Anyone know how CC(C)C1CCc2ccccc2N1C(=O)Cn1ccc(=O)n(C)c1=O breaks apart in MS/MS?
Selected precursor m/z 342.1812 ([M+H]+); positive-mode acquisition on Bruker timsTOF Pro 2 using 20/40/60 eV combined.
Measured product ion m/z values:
strong (>30%): 82.0287 139.0506 167.0458
weak (<5%): 176.1440 342.1814
